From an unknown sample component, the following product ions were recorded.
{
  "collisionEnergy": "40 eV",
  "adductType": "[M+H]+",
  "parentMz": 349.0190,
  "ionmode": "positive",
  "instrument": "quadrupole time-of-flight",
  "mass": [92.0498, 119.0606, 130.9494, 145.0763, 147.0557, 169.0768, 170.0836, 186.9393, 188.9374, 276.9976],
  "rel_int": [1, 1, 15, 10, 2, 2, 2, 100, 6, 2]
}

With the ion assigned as [M+H]+, the free molecule has mass 349.0190 - 1.0073 = 348.0117.
Elemental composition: C15H13BrN2O3, +2.2 ppm, RDBE 10.
Fragment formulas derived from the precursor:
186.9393 C6H4BrO2+, loss of C9H10N2O
145.0763 C9H9N2+, loss of C6H5BrO3
130.9494 C4H4Br+, loss of C11H10N2O3
Which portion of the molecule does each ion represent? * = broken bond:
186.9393 *C(=O)c1oc(Br)cc1C
It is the C15H13BrN2O3 compound drawn as c1ccc2c(c1)NC(=O)CCN2C(=O)c1oc(Br)cc1C.
